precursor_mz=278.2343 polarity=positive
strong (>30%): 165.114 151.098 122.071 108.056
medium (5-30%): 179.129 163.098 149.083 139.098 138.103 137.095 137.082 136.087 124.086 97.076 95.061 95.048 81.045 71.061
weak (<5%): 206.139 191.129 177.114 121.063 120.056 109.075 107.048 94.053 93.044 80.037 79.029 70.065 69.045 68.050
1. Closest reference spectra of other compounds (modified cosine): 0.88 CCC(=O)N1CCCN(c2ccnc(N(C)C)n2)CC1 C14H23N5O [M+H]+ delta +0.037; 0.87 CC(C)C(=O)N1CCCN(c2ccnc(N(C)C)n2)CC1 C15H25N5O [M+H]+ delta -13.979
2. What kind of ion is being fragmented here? [M+H]+
3. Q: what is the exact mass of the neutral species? 277.2266
4. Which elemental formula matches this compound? C15H27N5
5. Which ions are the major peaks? 165.114 C8H13N4+; 151.098 C7H11N4+; 122.071 C6H8N3+; 108.056 C5H6N3+; 81.045 C4H5N2+
6. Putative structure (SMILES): CCC(C)(C)N1CCN(c2ccnc(N(C)C)n2)CC1
7. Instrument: Bruker timsTOF Pro 2
8. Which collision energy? 60 eV
9. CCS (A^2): 173.3
